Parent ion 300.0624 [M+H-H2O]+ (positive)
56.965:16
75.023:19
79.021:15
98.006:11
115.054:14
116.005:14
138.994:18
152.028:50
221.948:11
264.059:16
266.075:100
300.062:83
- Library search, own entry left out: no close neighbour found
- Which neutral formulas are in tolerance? C15H15N3OS2 (+0.1 ppm), C13H16ClNO6 (-2.9 ppm), C9H12ClF4N5O (-3.0 ppm), C12H13F2N3O3S (+3.5 ppm); 31 CHNOPSFCl formulas within 5 ppm
- What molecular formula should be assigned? C15H15N3OS2
- What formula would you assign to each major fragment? 152.028 C6H6N3S+
- Groups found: alcohol, pyridine, thiophene, thiazole
- Identity: 1-cyclopropyl-2-({[1,3]thiazolo[4,5-c]pyridin-2-yl}amino)-1-(thiophen-2-yl)ethan-1-ol
- Elucidated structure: OC(CNc1nc2cnccc2s1)(c1cccs1)C1CC1
- Which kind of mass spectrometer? Orbitrap ID-X, MSn scans merged into one pseudo-MS2
- Collision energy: merged NCE 20/30/40/60
